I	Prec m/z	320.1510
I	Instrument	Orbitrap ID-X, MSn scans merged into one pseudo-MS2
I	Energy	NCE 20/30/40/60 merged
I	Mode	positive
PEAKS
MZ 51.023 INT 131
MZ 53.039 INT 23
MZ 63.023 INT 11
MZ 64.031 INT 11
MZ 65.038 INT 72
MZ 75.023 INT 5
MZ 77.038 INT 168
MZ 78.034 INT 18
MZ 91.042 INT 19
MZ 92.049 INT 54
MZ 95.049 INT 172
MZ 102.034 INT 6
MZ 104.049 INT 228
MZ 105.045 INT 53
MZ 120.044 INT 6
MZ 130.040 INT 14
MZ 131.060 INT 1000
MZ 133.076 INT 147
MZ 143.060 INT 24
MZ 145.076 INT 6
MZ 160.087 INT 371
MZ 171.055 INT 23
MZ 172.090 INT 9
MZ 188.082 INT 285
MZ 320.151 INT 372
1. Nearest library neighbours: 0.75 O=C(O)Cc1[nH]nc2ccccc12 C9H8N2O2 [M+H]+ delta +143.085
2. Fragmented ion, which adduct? [M+H]+
3. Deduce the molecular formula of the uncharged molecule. C18H17N5O
4. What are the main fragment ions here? 188.082 C10H10N3O+, 160.087 C9H10N3+, 131.060 C8H7N2+
5. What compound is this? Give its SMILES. Cc1nc2ccccc2n1Cc1nc2ccccc2n1CC(N)=O
